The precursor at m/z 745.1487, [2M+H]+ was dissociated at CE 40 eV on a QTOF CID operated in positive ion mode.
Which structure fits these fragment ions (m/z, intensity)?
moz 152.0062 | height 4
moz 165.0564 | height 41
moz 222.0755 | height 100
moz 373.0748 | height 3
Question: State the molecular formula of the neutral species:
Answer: C14H14F2N4O4S
Question: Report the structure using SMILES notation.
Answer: COc1ccc(C(=O)NCC(=O)Nc2nnc(C(F)F)s2)cc1OC
Question: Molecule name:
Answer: N-[5-(difluoromethyl)-1,3,4-thiadiazol-2-yl]-2-[(3,4-dimethoxyphenyl)formamido]acetamide
